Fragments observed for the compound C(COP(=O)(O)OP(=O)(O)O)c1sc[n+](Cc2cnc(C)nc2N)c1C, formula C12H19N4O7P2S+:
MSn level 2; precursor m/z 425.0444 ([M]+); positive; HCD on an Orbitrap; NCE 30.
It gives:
above 30% of base peak:
122.071 [C6H8N3+]
5-30%:
126.037 [C6H8NS+] / 224.014 [C6H11NO4PS+] / 303.980 [C6H12NO7P2S+]
